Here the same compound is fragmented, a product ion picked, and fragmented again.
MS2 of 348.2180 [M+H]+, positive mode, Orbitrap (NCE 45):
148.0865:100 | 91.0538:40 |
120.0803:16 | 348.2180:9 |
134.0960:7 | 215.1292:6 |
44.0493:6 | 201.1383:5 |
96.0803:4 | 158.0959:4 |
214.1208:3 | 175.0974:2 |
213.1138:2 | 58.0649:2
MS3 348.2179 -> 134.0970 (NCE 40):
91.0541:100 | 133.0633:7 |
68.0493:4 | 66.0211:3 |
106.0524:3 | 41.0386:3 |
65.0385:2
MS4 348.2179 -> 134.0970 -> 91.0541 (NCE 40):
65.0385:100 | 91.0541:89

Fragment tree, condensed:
C21H26N5+ -(C12H14N4)-> C9H12N+ -(C2H5N)-> C7H7+
{"formula": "C21H25N5", "smiles": "Cc1cc(N2CC3CN(Cc4ccccc4)CC3C2)n2nc(C)cc2n1"}
